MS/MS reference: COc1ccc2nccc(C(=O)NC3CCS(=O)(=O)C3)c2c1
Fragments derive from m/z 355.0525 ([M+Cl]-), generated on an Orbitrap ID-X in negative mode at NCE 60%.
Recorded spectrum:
m/z 41.998: 35 (CNO-); 63.962: 100 (O2S-); 64.970: 8 (HO2S-); 78.986: 69 (CH3O2S-); 96.045: 5 (C5H6NO-); 128.051: 21 (C9H6N-); 158.061: 23 (C10H8NO-); 227.084: 9 (C13H11N2O2-).
